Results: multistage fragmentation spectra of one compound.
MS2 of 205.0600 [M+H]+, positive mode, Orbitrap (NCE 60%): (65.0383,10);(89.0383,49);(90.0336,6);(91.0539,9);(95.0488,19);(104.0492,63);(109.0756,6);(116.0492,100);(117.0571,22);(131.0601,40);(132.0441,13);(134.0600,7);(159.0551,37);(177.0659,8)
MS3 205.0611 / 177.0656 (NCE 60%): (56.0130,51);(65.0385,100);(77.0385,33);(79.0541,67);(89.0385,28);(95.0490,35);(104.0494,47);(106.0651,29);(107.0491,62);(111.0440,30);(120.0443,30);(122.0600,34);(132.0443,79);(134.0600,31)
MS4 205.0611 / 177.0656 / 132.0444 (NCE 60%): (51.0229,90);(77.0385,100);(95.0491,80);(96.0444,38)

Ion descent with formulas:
C10H9N2O3+, minus CO gives C9H9N2O2+, minus CH3NO gives C8H6NO+
- Elemental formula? C10H8N2O3
- Elucidated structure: O=C(O)c1cccc(-n2cc[nH]c2=O)c1
